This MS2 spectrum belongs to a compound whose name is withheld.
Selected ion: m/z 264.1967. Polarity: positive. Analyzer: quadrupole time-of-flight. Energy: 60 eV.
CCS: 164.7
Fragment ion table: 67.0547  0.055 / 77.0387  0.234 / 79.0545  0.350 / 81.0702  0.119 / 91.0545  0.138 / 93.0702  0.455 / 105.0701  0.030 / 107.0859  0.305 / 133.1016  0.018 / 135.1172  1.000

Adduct [M+H]+ -> M = 264.1967 - 1.0073 = 263.1894 Da
Against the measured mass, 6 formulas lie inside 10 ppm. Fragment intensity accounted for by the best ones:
C9H25N7S +0.8 ppm, 6%
C13H26FNO3 -0.9 ppm, 0%
C16H25NO2 +3.4 ppm, 100%
C11H26ClN5 +6.6 ppm, 0%
C9H22FN7O +9.3 ppm, 44%
Record: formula C16H25NO2; mass accuracy +3.4 ppm; RDBE 5; chosen by fragment support.
Explained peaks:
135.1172 C10H15+, loss of C6H11NO2
107.0859 C8H11+, loss of C8H15NO2
93.0702 C7H9+, loss of C9H17NO2
81.0702 C6H9+, loss of C10H17NO2
79.0545 C6H7+, loss of C10H19NO2
Compound: O=C(NCC1CCCO1)C12CC3CC(CC(C3)C1)C2; Formula: C16H25NO2
